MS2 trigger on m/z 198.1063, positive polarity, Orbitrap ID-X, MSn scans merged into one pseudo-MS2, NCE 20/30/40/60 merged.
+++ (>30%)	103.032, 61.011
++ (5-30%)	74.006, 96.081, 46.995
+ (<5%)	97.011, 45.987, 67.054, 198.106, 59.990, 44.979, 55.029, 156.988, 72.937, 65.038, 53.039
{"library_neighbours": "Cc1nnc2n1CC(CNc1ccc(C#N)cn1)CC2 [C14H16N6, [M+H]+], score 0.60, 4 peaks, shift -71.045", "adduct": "[M+H]+", "candidate_formulas": "C9H15N3S (+1.8 ppm), C8H17ClFNO (+3.8 ppm), C6H16FN3OS (-4.0 ppm), C7H17FNO2P (+4.7 ppm)", "formula": "C9H15N3S", "smiles": "C#CC(C)(C)N1CN=C(SC)NC1"}
